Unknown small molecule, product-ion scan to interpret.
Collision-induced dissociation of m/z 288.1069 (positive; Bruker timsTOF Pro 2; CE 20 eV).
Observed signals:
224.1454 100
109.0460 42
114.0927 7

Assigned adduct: [M+H]+. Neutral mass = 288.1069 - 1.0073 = 287.0996 Da.
Against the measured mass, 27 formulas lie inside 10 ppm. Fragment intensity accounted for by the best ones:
C13H18FNO3S +1.7 ppm, 100%
C10H19F2NO4S -2.3 ppm, 100%
C16H17NO2S +5.7 ppm, 72%
C13H21NO2S2 -6.1 ppm, 72%
C8H21N3O4S2 +7.9 ppm, 72%
The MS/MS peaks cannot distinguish C13H18FNO3S from C10H19F2NO4S. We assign C13H18FNO3S (+1.7 ppm error, RDBE 5).
Candidate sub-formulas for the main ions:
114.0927 C6H12NO+, loss of C7H7FO2S
109.0460 C7H6F+, loss of C6H13NO3S; fluorobenzyl
Substructures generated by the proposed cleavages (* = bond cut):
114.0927 *N1CCCC(CO)C1
109.0460 *Cc1cccc(F)c1
All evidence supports C13H18FNO3S with the connectivity O=S(=O)(Cc1cccc(F)c1)N1CCCC(CO)C1.
